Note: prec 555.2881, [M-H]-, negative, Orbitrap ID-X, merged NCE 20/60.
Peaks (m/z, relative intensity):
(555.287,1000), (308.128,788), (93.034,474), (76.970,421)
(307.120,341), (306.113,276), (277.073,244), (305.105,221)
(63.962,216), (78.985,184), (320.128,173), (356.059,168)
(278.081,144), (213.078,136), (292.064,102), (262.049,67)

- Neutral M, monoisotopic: 556.2971
- Composition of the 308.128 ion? C19H18NO3-
- Candidate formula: C31H44N2O5S
- Can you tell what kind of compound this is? Organic oxygen compounds > Organooxygen compounds > Carbonyl compounds
- Moieties: ketone, tertiary amine, aniline nitrogen, sulfonamide, benzene ring, furan
- So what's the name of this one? Dronedarone
- Putative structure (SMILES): C(CC)CN(CCCC)CCCOc1ccc(C(=O)c2c(CCCC)oc3ccc(NS(C)(=O)=O)cc23)cc1
